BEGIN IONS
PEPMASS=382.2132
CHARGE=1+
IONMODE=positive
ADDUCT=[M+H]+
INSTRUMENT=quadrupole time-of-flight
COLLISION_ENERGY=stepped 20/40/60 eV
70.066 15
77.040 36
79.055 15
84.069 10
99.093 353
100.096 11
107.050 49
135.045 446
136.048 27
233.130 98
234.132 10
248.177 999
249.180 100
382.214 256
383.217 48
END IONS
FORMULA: C22H27N3O3
SMILES: Cc1ccc(C(=O)N2CCN(CC(=O)Nc3cccc(C)c3C)CC2)c(O)c1
